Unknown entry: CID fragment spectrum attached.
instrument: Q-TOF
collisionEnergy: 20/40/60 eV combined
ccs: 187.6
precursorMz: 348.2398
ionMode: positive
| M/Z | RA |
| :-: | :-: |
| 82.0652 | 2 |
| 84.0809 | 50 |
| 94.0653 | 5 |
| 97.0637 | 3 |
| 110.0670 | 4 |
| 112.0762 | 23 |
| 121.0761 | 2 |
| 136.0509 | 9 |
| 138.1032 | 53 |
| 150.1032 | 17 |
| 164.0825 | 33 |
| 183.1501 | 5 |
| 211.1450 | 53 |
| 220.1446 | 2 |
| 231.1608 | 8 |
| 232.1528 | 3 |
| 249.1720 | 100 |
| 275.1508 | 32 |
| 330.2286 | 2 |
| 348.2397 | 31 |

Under [M+H]+, neutral M equals 348.2398 - 1.0073 = 347.2325 Da.
With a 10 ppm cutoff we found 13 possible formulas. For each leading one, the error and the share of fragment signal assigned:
C18H29N5O2 +1.1 ppm, 99%
C13H30ClN9 +3.6 ppm, 91%
C16H34N3O3P -3.6 ppm, 83%
C16H28F3N5 +8.2 ppm, 84%
Fragment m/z 330.2286 (C18H28N5O+) is derivable from C18H29N5O2 only; C13H30ClN9 lacks the atoms for it.
With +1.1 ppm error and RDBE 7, C18H29N5O2 fits the fragments better than the alternatives.
Peak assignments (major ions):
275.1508 C14H19N4O2+, loss of C4H11N
249.1720 C13H21N4O+, loss of C5H9NO
211.1450 C11H19N2O2+, loss of C7H11N3
164.0825 C8H10N3O+, loss of C10H20N2O
138.1032 C7H12N3+, loss of C11H18N2O2
112.0762 C6H10NO+, loss of C12H20N4O
84.0809 C5H10N+, loss of C13H20N4O2; tetrahydropyridinium (piperidine type)
The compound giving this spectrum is N3-(3-cyclopropyl-4-methyl-1H-pyrazol-5-yl)-N1-(2-methylpropyl)piperidine-1,3-dicarboxamide, C18H29N5O2, SMILES Cc1c(C2CC2)n[nH]c1NC(=O)C1CCCN(C(=O)NCC(C)C)C1.
